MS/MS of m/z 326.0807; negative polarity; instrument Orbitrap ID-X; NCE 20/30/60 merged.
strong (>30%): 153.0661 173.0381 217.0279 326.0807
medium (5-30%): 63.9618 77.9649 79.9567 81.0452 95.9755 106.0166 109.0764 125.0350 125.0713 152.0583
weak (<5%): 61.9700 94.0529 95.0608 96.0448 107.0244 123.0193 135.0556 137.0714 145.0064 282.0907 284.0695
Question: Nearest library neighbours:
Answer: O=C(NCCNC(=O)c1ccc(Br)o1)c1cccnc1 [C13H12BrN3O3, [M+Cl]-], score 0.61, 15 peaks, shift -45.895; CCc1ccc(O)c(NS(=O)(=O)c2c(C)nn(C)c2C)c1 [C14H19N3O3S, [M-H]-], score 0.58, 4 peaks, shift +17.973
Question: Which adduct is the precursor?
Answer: [M-H]-
Question: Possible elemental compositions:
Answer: C8H18ClN7O3S (-0.2 ppm), C12H19ClFNO6 (-1.6 ppm), C11H14ClF4N5 (+1.8 ppm), C13H17N3O5S (-2.8 ppm); 35 CHNOPSFCl formulas within 5 ppm
Question: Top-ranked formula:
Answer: C13H17N3O5S
Question: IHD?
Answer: 7
Question: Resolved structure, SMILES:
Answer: CCN1C=C(C(=O)OCc2c(C)noc2C)C(C)=NS1(=O)=O
Question: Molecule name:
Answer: (3,5-DIMETHYL-4-ISOXAZOLYL)METHYL 2-ETHYL-5-METHYL-2H-1,2,6-THIADIAZINE-4-CARBOXYLATE 1,1-DIOXIDE
